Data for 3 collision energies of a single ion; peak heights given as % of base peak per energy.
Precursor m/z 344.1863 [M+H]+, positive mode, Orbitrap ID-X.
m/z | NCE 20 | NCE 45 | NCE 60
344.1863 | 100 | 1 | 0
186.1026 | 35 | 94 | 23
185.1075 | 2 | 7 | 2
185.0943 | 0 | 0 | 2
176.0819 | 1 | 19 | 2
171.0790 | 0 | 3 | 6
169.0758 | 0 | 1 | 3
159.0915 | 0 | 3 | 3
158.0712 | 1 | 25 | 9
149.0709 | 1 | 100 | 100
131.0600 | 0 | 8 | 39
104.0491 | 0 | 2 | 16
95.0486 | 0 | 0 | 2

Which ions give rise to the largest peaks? 186.1026 C11H12N3+, 158.0712 C9H8N3+, 131.0600 C8H7N2+, 104.0491 C7H6N+
MolecularFormula: C21H21N5
Give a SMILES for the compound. Cc1cc(C)c(C#N)c(N2CC(n3c(C4CC4)nc4ccccc43)C2)n1
